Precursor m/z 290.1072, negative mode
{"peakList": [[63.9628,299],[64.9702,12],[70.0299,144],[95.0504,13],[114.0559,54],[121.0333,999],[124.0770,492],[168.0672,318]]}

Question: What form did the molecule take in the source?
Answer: [M-H]-
Question: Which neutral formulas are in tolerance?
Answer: C12H21NO5S (+1.5 ppm), C13H23ClNO2P (-3.5 ppm), C13H14FN5O2 (+4.5 ppm), C8H12F3N9 (-7.9 ppm); 29 CHNOPSFCl formulas within 10 ppm
Question: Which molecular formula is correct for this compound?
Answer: C12H21NO5S
Question: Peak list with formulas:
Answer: 168.0672 C8H10NO3-; 124.0770 C7H10NO-; 121.0333 C4H9O2S-
Question: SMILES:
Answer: CC(C)CS(=O)(=O)CCC(=O)N1CCC(C(=O)O)C1
Question: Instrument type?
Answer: Bruker timsTOF Pro 2
Question: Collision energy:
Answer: 40 eV
Question: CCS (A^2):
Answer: 164.1
